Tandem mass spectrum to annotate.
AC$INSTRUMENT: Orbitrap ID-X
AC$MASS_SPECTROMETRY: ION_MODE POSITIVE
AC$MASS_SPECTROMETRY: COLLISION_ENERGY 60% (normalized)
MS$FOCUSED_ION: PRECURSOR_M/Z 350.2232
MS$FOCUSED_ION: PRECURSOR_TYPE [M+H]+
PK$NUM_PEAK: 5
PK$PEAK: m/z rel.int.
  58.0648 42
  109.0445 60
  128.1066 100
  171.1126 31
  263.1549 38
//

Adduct [M+H]+ -> M = 350.2232 - 1.0073 = 349.2159 Da
Searched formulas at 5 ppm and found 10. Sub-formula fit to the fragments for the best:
C19H28FN3O2 -1.8 ppm, 100%
C12H25F2N9O +2.6 ppm, 88%
C20H32NO2P -3.3 ppm, 66%
C14H31N5O3S +3.3 ppm, 78%
m/z 171.1126: C8H15N2O2+ (C19H28FN3O2); unassigned (C12H25F2N9O).
Chosen: C19H28FN3O2. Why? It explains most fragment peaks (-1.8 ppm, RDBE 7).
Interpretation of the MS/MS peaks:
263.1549 C15H20FN2O+, loss of morpholine (C4H9NO)
171.1126 C8H15N2O2+, loss of C11H14FN
128.1066 C7H14NO+, loss of C12H15FN2O
109.0445 C7H6F+, loss of C12H23N3O2; fluorobenzyl
58.0648 C3H8N+, loss of C16H21FN2O2
This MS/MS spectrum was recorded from N1(C(=O)NC(C)CN2CCOCC2)CCCC1Cc1ccc(F)cc1, which has the formula C19H28FN3O2.
